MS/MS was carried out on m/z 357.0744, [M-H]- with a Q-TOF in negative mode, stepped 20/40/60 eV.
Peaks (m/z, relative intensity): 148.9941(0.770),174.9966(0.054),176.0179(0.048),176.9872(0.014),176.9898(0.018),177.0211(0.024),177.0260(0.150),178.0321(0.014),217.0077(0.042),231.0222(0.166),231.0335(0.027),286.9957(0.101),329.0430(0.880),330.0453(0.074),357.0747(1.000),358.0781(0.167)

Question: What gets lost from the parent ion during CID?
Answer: C2H4 (ethylene) to 329.0430
Question: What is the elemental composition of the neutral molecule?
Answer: C18H18N2O2S2
Question: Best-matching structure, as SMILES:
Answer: c1cc(C(=O)N(CC=C)Cc2cccs2)cc2c1SCCC(=O)N2
Question: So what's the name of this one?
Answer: 4-oxo-N-(prop-2-en-1-yl)-N-[(thiophen-2-yl)methyl]-2,3,4,5-tetrahydro-1,5-benzothiazepine-7-carboxamide
